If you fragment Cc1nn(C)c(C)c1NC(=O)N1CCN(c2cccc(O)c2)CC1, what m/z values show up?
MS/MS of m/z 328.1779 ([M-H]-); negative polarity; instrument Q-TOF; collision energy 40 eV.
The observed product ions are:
{pic 92.0271 intensité 3 | pic 93.0346 intensité 2 | pic 107.0380 intensité 13 | pic 108.0460 intensité 18 | pic 120.0450 intensité 100 | pic 122.0602 intensité 5 | pic 177.1032 intensité 97}
